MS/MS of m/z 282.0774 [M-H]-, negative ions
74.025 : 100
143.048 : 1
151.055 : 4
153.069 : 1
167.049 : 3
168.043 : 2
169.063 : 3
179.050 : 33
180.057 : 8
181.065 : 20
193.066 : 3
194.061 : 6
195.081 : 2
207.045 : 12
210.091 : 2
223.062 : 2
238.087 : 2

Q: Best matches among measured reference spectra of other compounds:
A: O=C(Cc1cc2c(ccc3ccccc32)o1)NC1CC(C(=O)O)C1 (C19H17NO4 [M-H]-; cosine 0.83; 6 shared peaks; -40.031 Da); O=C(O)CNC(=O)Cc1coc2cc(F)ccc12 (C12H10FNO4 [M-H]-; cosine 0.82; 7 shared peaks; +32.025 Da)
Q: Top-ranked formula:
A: C16H13NO4
Q: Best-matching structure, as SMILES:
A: c1cccc2c1ccc1oc(CC(=O)NCC(=O)O)cc12
Q: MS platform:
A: Bruker timsTOF Pro 2
Q: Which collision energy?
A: 40 eV
Q: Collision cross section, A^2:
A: 172.3
